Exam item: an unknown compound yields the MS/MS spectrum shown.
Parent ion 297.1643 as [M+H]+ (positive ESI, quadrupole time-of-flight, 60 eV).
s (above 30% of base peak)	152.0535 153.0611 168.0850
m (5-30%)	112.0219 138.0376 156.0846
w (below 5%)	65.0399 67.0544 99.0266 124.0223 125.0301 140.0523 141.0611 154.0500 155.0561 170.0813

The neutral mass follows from [M+H]+ as 297.1643 - 1.0073 = 296.1570 Da.
Searched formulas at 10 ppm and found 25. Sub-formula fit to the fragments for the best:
C15H24N2O2S +4.0 ppm, 94%
C10H22F2N6S -8.3 ppm, 60%
C8H21FN8OS +9.2 ppm, 59%
With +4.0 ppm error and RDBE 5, C15H24N2O2S fits the fragments better than the alternatives.
Fragments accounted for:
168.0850 C9H14NS+, loss of C6H11NO2
156.0846 C8H14NS+, loss of C7H11NO2
153.0611 C8H11NS+, loss of C7H14NO2
152.0535 C8H10NS+, loss of C7H15NO2
138.0376 C7H8NS+, loss of C8H17NO2
125.0301 C6H7NS+, loss of C9H18NO2
112.0219 C5H6NS+, loss of C10H19NO2
Proposed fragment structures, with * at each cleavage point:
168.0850 *CCc1nc(C(C)(C)C)cs1
156.0846 *Cc1nc(C(C)(C)C)cs1
153.0611 *Cc1nc(C(C)(C)C)cs1
152.0535 *Cc1nc(C(C)(C)C)cs1
All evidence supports C15H24N2O2S with the connectivity CC(C)(C)c1csc(CCNC(=O)C2CCOCC2)n1.
